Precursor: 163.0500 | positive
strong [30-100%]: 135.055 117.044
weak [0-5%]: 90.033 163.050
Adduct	[M+H]+
Formula	C8H6N2O2
Smiles	O=C(O)c1ccc2[nH]ccc2n1
Name	1H-pyrrolo[3,2-b]pyridine-5-carboxylic acid
Instrument	Orbitrap ID-X
Collision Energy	45% (normalized)
